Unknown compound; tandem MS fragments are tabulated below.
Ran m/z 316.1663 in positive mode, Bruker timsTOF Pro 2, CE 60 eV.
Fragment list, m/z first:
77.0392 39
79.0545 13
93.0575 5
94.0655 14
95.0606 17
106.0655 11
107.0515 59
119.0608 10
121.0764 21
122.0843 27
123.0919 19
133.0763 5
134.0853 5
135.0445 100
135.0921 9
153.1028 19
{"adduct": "[M+H]+", "precursor_ion": "C17H22N3O3+", "fragments": "135.0445 C8H7O2+; 122.0843 C7H10N2+; 121.0764 C7H9N2+; 107.0515 C7H7O+; 77.0392 C6H5+", "formula": "C17H21N3O3", "rdbe": "9", "smiles": "Cc1ccc(O)c(C(=O)NCC2CCOC2c2ccnn2C)c1", "name": "2-hydroxy-5-methyl-N-{[(2R,3S)-2-(1-methyl-1H-pyrazol-5-yl)oxolan-3-yl]methyl}benzamide"}
